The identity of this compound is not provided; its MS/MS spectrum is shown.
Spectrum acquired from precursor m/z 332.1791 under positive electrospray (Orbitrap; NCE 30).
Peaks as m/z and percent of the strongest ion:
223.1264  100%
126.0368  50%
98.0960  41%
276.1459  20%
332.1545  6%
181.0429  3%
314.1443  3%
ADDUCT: [M+H]+
NEUTRAL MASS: 331.1718
PRECURSOR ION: C18H26N3OS+
FORMULA: C18H25N3OS
SMILES: Cc1cc(OCC2CCCN(Cc3sc(C)nc3C)C2)ccn1
